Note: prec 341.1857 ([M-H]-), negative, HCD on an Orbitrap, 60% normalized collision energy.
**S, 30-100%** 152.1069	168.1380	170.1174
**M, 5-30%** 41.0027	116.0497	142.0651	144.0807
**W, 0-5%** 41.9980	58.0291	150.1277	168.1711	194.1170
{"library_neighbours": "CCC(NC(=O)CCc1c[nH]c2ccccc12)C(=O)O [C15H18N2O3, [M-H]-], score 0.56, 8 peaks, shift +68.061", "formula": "C20H26N2O3", "fragments": "170.1174 C9H16NO2-; 168.1380 C10H18NO-; 152.1069 C9H14NO-; 150.1277 C10H16N-; 144.0807 C10H10N-; 142.0651 C10H8N-; 116.0497 C8H6N-; 41.0027 C2HO-", "smiles": "O=C(O)CC1(CNC(=O)CCc2c[nH]c3ccccc23)CCCCC1"}
